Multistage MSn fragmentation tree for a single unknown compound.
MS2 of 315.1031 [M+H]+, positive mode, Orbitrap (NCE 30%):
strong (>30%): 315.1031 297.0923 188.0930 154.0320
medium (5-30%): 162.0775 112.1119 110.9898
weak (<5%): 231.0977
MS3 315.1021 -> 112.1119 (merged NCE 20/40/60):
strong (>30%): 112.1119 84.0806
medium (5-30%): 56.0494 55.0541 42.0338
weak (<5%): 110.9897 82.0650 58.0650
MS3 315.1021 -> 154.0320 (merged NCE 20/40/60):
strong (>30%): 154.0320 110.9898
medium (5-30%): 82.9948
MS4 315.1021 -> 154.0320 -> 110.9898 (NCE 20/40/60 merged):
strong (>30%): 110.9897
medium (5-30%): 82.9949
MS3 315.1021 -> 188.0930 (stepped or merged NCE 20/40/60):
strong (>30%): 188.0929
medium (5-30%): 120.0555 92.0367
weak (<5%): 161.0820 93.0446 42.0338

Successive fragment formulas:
C15H21Cl2N2O+ -(C8H7Cl2NO)-> C7H14N+
formula	C15H20Cl2N2O
smiles	CCN1CCCC1CNC(=O)Cc1c(Cl)cccc1Cl
